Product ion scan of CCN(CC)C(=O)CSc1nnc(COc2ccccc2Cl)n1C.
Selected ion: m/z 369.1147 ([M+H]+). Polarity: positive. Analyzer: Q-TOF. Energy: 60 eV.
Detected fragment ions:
abundant: 140.029 141.036 169.031
less abundant: 72.082 [C4H10N+] 86.061 [C4H8NO+] 86.097 [C5H12N+] 97.065 [C6H9O+] 100.076 [C5H10NO+] 111.056 115.021 [C5H7OS+] 118.069 [C5H12NS+] 129.036 [C6H9OS+]
low abundance: 72.045 [C3H6NO+] 99.002 [C3H3N2S+] 99.014 [C4H5NS+] 100.010 108.057 166.006
CCS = 187.0
